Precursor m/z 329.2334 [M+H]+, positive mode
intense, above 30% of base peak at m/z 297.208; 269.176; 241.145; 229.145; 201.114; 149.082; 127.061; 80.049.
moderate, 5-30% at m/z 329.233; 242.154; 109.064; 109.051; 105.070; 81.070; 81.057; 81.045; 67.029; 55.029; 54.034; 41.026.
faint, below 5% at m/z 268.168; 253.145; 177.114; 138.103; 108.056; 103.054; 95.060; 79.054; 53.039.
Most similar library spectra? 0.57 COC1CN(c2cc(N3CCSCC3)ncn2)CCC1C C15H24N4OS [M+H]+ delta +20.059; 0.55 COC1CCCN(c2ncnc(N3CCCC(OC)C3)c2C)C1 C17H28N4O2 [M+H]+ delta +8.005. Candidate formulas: C19H28N4O (-0.6 ppm), C9H26F2N10O (+0.6 ppm), C14H28F4N4 (+3.4 ppm), C18H32O5 (+3.5 ppm), C12H25FN10 (+4.1 ppm); 8 CHNOPSFCl formulas within 5 ppm. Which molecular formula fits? C19H28N4O. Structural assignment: c1cccc(C)c1Cc1nnc(N2CCCC(C)(OC)C2)n1CC. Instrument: Orbitrap ID-X, MSn scans merged into one pseudo-MS2. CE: NCE 20/40/45/60 merged.
